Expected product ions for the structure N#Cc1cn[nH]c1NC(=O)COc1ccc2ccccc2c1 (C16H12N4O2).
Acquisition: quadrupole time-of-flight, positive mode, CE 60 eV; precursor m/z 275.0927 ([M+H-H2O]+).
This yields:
77.039 (8, C6H5+), 115.054 (5, C9H7+), 119.036 (17, C5H3N4+), 126.047 (11, C10H6+), 127.055 (100, C10H7+), 128.062 (58, C10H8+), 139.055 (64, C11H7+), 140.062 (46, C11H8+), 152.051 (7, C11H6N+), 153.058 (9, C11H7N+), 154.065 (11, C11H8N+), 155.050 (8, C11H7O+), 166.065 (7), 168.058 (11), 176.050 (6), 191.074 (5)
